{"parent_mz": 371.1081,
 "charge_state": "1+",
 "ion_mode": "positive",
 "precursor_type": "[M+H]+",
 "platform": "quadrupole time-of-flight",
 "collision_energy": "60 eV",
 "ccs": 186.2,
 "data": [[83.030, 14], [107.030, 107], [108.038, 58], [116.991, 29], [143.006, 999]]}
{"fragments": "143.006 C7H5ClF+; 108.038 C7H5F+; 107.030 C7H4F+", "formula": "C19H16ClFN4O", "rdbe": "13", "smiles": "C(CC)c1nc2c3ccccc3n(Cc3ccc(F)cc3Cl)c(=O)n2n1"}
